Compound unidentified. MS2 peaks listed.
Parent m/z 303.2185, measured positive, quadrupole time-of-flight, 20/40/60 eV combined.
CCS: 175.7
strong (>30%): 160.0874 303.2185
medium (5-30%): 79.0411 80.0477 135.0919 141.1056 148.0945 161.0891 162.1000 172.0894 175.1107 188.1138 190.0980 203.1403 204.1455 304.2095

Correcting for [M+H]+, the parent compound comes out at 303.2185 - 1.0073 = 302.2112 Da.
My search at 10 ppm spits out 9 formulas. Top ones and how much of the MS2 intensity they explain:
C17H26N4O +1.9 ppm, 63%
C15H31N2O2P -3.6 ppm, 46%
C16H31ClN2O -4.2 ppm, 40%
C10H23FN10 +7.0 ppm, 33%
Result: C17H26N4O explains the most MS/MS signal at +1.9 ppm, RDBE 7.
Which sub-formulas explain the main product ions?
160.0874 C9H10N3+, loss of C8H17NO
135.0919 C8H11N2+, loss of C9H16N2O
80.0477 C5H6N+, loss of C12H21N3O
79.0411 C5H5N+, loss of C12H22N3O
Candidate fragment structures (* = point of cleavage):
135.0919 *c1cc(C)nc(C2CC2)n1
80.0477 *CC1CCCN1*
Structure: Cc1cc(N2CCCC2CN2CCOCC2)nc(C2CC2)n1 (C17H26N4O).
